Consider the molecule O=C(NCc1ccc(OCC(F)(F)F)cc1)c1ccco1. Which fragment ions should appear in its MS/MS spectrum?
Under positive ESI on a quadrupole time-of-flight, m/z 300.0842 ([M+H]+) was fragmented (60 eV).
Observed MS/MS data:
107.0493 100 C7H7O+
78.0466 66 C6H6+
189.0526 50 C9H8F3O+
77.0387 34 C6H5+
95.0129 19 C5H3O2+
83.0104 14 C2H2F3+
106.0415 9 C7H6O+
91.0546 8 C7H7+
90.0469 4 C7H6+
